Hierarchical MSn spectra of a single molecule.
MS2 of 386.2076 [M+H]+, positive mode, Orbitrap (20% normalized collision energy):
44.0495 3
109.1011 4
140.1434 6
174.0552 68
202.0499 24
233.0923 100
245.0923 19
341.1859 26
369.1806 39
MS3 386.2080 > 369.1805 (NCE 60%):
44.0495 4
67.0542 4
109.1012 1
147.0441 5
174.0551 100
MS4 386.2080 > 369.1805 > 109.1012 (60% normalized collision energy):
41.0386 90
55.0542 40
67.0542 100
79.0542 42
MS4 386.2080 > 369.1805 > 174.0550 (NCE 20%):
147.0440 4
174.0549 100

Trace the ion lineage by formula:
C21H28N3O4+ -(H3N)-> C21H25N2O4+ -(C13H12N2O4)-> C8H13+
C21H28N3O4+ -(H3N)-> C21H25N2O4+ -(C11H17NO2)-> C10H8NO2+
- Based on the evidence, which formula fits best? C21H27N3O4
- Annotation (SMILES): Cc1ccc2c(c1)C(=O)N(CC(=O)N(CCC1CCCCC1)CC(N)=O)C2=O
